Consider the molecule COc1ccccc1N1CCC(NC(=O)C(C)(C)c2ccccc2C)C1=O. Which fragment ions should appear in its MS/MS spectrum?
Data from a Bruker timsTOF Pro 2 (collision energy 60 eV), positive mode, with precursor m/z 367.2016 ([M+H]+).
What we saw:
BIG PEAKS (> 30 %): 105.070
MID-SIZE PEAKS (5–30 %): 77.039 [C6H5+],93.070 [C7H9+],120.044 [C7H6NO+],121.052 [C7H7NO+],133.102 [C10H13+],136.076 [C8H10NO+]
SMALL PEAKS (≤ 5 %): 79.055 [C6H7+],91.054 [C7H7+],103.054 [C8H7+]
Collision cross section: 189.8
